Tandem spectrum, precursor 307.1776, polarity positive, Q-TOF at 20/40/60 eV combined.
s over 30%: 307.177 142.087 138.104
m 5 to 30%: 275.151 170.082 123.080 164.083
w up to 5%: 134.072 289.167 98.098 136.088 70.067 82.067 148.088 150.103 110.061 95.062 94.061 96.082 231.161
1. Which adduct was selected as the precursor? [M+H]+
2. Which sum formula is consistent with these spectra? C15H22N4O3
3. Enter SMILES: COC(=O)N1CCCC(C(=O)Nc2cccnc2N(C)C)C1
